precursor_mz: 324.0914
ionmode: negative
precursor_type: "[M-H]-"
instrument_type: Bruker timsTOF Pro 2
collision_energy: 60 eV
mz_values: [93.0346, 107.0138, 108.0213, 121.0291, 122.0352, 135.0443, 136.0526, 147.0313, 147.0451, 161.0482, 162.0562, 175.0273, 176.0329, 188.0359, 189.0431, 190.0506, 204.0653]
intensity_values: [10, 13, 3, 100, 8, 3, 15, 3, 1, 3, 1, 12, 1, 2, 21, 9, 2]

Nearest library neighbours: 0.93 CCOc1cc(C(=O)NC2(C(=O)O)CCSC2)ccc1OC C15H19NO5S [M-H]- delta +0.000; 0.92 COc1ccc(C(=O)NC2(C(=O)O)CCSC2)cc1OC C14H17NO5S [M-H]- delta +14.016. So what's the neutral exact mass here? 325.0984. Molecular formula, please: C15H19NO5S. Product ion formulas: 189.0431 C10H7NO3-, 175.0273 C9H5NO3-, 136.0526 C8H8O2-, 121.0291 C7H5O2-, 93.0346 C6H5O-. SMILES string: CCOc1ccc(C(=O)NC2(C(=O)O)CCSC2)cc1OC.
